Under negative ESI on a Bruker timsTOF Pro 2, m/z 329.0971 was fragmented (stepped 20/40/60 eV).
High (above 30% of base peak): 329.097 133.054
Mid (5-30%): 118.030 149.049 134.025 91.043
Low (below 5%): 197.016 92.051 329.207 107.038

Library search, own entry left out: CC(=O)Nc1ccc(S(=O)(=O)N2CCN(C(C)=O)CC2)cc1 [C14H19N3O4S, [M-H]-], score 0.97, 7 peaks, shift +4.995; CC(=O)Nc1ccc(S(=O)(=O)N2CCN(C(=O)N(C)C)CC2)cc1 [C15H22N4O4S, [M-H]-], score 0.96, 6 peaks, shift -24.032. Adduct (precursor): [M-H]-. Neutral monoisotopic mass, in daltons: 330.1038. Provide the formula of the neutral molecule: C17H18N2O3S. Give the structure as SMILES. CC(=O)Nc1ccc(S(=O)(=O)N2CCCc3ccccc32)cc1.
